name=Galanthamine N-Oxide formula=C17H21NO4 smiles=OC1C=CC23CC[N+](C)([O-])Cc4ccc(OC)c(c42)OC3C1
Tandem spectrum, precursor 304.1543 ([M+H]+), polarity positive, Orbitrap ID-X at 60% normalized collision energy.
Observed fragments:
55.0177 | 5 / 60.0443 | 7
170.0725 | 6 / 174.0677 | 4
181.0648 | 7 / 182.0726 | 17
183.0439 | 8 / 185.0959 | 11
198.0674 | 100 / 213.0910 | 68
216.1021 | 4 / 286.1441 | 11
